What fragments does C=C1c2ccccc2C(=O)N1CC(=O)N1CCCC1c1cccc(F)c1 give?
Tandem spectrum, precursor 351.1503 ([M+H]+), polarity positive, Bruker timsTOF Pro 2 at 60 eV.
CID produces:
mz 77.0386 intens 9 C6H5+ / mz 101.0386 intens 7 C8H5+ / mz 102.0363 intens 7 / mz 103.0543 intens 51 C8H7+ / mz 109.0448 intens 7 C7H6F+ / mz 128.0519 intens 2 / mz 129.0336 intens 23 C9H5O+ / mz 130.0292 intens 21 C8H4NO+ / mz 130.0655 intens 5 C9H8N+ / mz 131.0495 intens 28 C9H7O+ / mz 149.0762 intens 2 C10H10F+ / mz 158.0605 intens 100 C10H8NO+
CCS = 178.4
